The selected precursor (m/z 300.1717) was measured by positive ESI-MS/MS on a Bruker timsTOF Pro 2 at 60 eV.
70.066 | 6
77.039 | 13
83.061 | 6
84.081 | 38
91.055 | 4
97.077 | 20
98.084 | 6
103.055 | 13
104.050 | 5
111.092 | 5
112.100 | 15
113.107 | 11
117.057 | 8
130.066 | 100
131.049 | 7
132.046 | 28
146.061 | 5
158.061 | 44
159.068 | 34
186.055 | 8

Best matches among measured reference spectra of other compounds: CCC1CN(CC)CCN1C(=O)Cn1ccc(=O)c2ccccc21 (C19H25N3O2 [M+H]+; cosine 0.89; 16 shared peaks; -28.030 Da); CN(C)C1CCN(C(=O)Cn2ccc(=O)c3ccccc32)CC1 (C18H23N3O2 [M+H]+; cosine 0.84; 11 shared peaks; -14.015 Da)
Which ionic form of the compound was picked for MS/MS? [M+H]+
Based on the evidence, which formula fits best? C17H21N3O2
Annotate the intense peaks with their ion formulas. 158.061 C10H8NO+; 130.066 C9H8N+; 84.081 C5H10N+
Product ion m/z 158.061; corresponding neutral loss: C7H14N2O
In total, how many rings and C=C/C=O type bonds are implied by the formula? 9
Best-matching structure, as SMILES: N1C(C)CN(C(=O)Cn2ccc(=O)c3ccccc32)CC1C
